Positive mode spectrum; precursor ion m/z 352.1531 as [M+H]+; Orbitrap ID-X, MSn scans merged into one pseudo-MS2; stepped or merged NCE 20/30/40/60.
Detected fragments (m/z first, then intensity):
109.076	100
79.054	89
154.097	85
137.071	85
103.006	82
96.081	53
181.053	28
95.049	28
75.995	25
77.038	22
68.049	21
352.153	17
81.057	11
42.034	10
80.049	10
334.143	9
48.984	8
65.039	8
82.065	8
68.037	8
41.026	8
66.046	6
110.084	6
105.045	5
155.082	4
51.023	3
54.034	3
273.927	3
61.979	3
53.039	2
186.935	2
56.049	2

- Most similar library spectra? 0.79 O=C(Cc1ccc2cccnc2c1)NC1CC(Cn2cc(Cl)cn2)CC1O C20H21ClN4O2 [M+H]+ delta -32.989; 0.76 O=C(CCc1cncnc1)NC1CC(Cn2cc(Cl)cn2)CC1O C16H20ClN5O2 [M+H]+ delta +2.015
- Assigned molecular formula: C16H22ClN5O2
- In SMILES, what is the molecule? N(C(=O)Cc1cc(C)nn1C)C1CC(Cn2cc(Cl)cn2)CC1O
